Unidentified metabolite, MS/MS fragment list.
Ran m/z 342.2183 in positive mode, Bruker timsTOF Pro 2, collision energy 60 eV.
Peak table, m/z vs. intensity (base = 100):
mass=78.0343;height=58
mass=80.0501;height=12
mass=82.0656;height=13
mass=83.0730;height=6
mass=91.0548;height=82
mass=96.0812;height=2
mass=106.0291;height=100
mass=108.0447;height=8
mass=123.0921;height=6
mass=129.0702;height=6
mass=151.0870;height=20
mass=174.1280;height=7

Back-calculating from [M+H]+, 342.2183 - 1.0073 yields a neutral mass of 341.2110 Da.
Note: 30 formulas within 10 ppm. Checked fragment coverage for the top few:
C17H28FN3O3 -1.3 ppm, 94%
C20H27N3O2 +2.0 ppm, 96%
C13H24FN9O +6.6 ppm, 96%
C17H31N3O2S -7.8 ppm, 94%
Parsimony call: C20H27N3O2 (+2.0 ppm, RDBE 9) beats C13H24FN9O, which covers the fragments equally but needs more heteroatom kinds.
Product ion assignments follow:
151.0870 C8H11N2O+, loss of C12H17NO
108.0447 C6H6NO+, loss of C14H22N2O
106.0291 C6H4NO+, loss of C14H24N2O
91.0548 C7H7+, loss of C13H21N3O2
82.0656 C5H8N+, loss of C15H20N2O2
80.0501 C5H6N+, loss of C15H22N2O2
78.0343 C5H4N+, loss of C15H24N2O2
Substructure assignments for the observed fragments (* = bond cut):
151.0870 *Cc1ccc(C(=O)N(C)C)[nH]1
108.0447 *Cc1ccc(C(*)=O)[nH]1
106.0291 *Cc1ccc(C(*)=O)[nH]1
82.0656 *Cc1ccc(*)[nH]1
Best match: CN(C)C(=O)c1ccc(CN2CCCC(CO)(c3ccccc3)C2)[nH]1 [C20H27N3O2]
Caveat: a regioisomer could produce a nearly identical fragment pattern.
